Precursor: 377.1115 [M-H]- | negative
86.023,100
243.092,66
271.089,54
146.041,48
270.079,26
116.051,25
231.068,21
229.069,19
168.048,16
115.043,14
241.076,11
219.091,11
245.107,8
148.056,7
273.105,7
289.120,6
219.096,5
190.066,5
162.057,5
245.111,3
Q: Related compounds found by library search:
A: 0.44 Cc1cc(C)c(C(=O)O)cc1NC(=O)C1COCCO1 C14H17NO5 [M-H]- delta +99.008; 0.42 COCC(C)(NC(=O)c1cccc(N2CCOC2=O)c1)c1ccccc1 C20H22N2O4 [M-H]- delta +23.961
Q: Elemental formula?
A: C19H17F3N2O3
Q: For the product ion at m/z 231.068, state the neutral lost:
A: C3H7F3NO2
Q: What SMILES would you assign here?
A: c1cccc(NC(=O)c2cccc(N3CCOC3=O)c2)c1CCC(F)(F)F
Q: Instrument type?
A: Bruker timsTOF Pro 2
Q: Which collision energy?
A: 60 eV
Q: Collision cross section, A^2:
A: 205.8
